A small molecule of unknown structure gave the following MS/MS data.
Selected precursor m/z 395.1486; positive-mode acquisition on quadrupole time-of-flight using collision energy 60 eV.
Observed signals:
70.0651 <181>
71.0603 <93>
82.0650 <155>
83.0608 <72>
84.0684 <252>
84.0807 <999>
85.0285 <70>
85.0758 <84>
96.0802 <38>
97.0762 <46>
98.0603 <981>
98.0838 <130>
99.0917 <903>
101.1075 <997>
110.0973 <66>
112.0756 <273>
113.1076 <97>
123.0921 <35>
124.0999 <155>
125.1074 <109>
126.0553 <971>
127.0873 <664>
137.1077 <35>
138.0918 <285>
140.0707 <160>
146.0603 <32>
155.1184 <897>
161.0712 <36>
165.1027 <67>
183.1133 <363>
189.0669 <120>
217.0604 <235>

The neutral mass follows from [M+H]+ as 395.1486 - 1.0073 = 394.1413 Da.
Mass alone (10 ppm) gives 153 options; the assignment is C18H23ClN4O4, error +1.4 ppm, RDBE 9.
Fragment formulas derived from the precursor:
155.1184 C8H15N2O+, loss of C10H9ClN2O3
138.0918 C8H12NO+, loss of C10H12ClN3O3
127.0873 C6H11N2O+, loss of C12H13ClN2O3
112.0756 C6H10NO+, loss of C12H14ClN3O3
101.1075 C5H13N2+, loss of C13H11ClN2O4
99.0917 C5H11N2+, loss of C13H13ClN2O4
98.0603 C5H8NO+, loss of C13H16ClN3O3
84.0807 C5H10N+, loss of C13H14ClN3O4
84.0684 C4H8N2+, loss of C14H16ClN2O4
ID: COc1cc(-c2noc(CCC(=O)N3CCNC(C)C3)n2)cc(Cl)c1OC  FORMULA: C18H23ClN4O4
